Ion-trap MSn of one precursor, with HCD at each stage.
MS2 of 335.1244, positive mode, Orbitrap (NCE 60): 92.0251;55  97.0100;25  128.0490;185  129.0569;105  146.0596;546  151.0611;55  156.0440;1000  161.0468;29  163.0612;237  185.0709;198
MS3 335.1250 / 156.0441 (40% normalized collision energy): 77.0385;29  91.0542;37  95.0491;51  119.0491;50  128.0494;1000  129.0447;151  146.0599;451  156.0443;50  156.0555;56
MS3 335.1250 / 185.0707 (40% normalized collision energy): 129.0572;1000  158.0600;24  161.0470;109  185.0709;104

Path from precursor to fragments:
C17H15N6O2+, minus C7H9N5O gives C10H6NO+
C17H15N6O2+, minus C6H6N4O gives C11H9N2O+
1. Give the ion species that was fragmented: [M+H]+
2. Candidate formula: C17H14N6O2
3. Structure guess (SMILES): COc1ccc2nnc(CNC(=O)c3ccc4ncccc4c3)n2n1
